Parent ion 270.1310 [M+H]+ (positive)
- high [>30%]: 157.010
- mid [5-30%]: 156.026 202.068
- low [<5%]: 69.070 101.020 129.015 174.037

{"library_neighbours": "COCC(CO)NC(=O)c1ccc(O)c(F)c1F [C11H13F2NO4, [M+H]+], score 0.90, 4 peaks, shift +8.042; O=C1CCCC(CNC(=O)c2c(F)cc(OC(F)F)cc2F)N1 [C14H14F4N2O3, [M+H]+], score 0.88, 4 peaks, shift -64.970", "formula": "C14H17F2NO2", "rdbe": "6", "groups": "amide, phenol, benzene ring, aryl fluoride", "smiles": "CCN(C(=O)c1c(O)cc(F)cc1F)C1CCCC1", "name": "N-cyclopentyl-N-ethyl-2,4-difluoro-6-hydroxybenzamide", "instrument": "Bruker timsTOF Pro 2", "collision_energy": "40 eV", "ccs": "156.0"}
